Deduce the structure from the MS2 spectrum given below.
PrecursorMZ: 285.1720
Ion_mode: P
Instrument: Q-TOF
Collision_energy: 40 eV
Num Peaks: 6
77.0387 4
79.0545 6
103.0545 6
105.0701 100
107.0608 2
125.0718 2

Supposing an [M+H]+ ion, M works out to 285.1720 - 1.0073 = 284.1647 Da.
16 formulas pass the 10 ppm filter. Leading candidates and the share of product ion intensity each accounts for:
C13H21FN4O2 -0.5 ppm, 100%
C14H25N2O2P -2.3 ppm, 100%
C16H20N4O +3.6 ppm, 100%
C9H17FN10 +9.0 ppm, 100%
Coverage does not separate C16H20N4O from C9H17FN10; the formula is C16H20N4O (+3.6 ppm, RDBE 9).
So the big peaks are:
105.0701 C8H9+, loss of C8H12N4O
103.0545 C8H7+, loss of C8H14N4O
79.0545 C6H7+, loss of C10H14N4O
77.0387 C6H5+, loss of C10H16N4O; phenyl
Fragments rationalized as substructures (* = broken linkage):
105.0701 *Cc1ccc(C)cc1
103.0545 *Cc1ccc(C)cc1
79.0545 *c1ccc(*)cc1
77.0387 *c1ccc(*)cc1
Our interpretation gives N-[(4-methylphenyl)methyl]-2-[3-(1H-pyrazol-1-yl)azetidin-1-yl]acetamide (C16H20N4O): Cc1ccc(CNC(=O)CN2CC(n3cccn3)C2)cc1
